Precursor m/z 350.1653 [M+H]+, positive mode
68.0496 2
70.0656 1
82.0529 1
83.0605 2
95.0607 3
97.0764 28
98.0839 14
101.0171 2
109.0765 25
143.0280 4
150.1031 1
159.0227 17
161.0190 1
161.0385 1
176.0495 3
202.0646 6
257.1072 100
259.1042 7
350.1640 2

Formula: C16H23N5O2S
Fragments: 257.1072 C10H17N4O2S+; 202.0646 C7H12N3O2S+; 143.0280 C5H7N2OS+; 109.0765 C6H9N2+; 98.0839 C5H10N2+; 97.0764 C5H9N2+; 95.0607 C5H7N2+
Rdbe: 8
Smiles: N1(S(=O)(=O)c2cn(C)c(C)n2)CCN(CCc2ccncc2)CC1
Instrument: Bruker timsTOF Pro 2
Collision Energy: stepped 20/40/60 eV
Ccs: 180.5
